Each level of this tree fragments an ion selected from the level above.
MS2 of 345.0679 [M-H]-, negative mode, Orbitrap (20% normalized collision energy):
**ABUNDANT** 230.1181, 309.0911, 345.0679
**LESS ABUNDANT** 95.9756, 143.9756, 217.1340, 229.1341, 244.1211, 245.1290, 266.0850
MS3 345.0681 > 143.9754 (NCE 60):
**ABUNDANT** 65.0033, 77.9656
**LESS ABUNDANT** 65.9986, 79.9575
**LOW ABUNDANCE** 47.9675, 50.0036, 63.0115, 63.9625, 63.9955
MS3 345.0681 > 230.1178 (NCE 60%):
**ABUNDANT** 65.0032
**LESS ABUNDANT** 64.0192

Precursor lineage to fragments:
C14H18ClN2O4S- -(C10H16ClNO)-> C4H2NO3S-
C14H18ClN2O4S- -(ClH2NO2S)-> C14H16NO2-
- What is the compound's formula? C14H19ClN2O4S
- Give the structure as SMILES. CC(NC(=O)c1cc(S(N)(=O)=O)c(Cl)o1)C1CC2CCC1C2
